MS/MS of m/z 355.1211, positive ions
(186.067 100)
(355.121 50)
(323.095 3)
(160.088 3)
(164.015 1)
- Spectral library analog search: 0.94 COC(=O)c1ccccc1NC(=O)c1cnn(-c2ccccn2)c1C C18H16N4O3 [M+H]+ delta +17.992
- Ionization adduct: [M+H]+
- MONOISOTOPIC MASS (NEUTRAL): 354.1128
- Best-fit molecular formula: C18H15FN4O3
- Give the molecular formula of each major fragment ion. 323.095 C17H12FN4O2+
- What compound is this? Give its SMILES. COC(=O)c1cc(F)ccc1NC(=O)c1cnn(-c2ccccn2)c1C
- MS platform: Bruker timsTOF Pro 2
- Energy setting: 20 eV
- CCS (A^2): 184.8
